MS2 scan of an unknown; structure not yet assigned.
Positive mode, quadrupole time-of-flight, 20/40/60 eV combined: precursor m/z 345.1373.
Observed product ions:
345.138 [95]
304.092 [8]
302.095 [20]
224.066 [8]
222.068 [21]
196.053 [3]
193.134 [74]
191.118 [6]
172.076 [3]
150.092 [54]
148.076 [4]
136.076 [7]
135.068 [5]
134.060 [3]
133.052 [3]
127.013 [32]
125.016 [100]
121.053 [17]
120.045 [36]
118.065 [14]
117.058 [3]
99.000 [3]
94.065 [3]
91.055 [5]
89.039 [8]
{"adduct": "[M+H]+", "formula": "C19H21ClN2O2", "smiles": "COc1ccccc1N1CCN(C(=O)Cc2ccccc2Cl)CC1"}
